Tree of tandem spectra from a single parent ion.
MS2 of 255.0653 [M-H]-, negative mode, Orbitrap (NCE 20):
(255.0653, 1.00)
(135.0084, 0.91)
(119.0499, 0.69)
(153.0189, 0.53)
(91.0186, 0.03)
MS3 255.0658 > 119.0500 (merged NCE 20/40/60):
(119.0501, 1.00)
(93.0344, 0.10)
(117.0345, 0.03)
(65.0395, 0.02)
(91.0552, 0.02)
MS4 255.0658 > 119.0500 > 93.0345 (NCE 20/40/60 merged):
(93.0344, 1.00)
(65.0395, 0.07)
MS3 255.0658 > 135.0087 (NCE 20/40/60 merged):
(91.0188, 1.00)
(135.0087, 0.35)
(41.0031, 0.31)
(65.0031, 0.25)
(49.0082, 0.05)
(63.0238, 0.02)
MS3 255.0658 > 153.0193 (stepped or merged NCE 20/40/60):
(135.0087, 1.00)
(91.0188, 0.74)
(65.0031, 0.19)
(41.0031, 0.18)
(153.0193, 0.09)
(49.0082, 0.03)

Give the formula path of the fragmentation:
C15H11O4- -(C7H4O3)-> C8H7O- -(C2H2)-> C6H5O-
C15H11O4- -(C8H8O)-> C7H3O3-
Q: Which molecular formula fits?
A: C15H12O4
Q: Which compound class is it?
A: Flavonoids / Flavans
Q: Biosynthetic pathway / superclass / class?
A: Shikimates and Phenylpropanoids > Flavonoids
Q: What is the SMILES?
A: O=C1CC(c2ccc(O)cc2)Oc2cc(O)ccc21
Q: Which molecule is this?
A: Liquiritigenin
